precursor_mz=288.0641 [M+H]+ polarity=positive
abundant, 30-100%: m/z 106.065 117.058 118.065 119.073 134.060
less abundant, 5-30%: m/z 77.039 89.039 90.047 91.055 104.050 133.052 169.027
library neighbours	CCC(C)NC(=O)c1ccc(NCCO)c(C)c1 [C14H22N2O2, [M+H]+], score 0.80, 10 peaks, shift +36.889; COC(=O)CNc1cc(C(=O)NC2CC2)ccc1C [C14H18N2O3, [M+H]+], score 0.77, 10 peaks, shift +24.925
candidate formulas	C11H14FN3OS2 (+2.1 ppm), C12H14ClNO5 (+2.7 ppm), C13H15ClFNOS (+7.4 ppm); 46 CHNOPSFCl formulas within 10 ppm
formula	C12H14ClNO5
diagnostic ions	77.039 = phenyl
rdbe	6
smiles	COC(C)C(=O)Nc1ccc(OCC(=O)O)c(Cl)c1
name	2-[2-chloro-4-(2-methoxypropanamido)phenoxy]acetic acid
instrument	Bruker timsTOF Pro 2
collision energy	60 eV
ccs	167.7
